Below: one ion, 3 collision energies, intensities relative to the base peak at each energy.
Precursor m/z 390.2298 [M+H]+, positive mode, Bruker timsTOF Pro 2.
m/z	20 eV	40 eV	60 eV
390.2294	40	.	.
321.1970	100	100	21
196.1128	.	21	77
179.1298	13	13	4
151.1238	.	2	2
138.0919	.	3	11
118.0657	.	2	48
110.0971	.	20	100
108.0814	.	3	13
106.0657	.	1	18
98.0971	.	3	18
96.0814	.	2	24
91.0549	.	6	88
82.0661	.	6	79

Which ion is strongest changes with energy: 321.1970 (C21H25N2O+) at the low end, 110.0971 (C7H12N+) at the high end.
- Composition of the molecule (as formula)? C23H27N5O
- Annotated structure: O=C(CN1CCC(Cn2ccnn2)CC1)Nc1ccccc1Cc1ccccc1
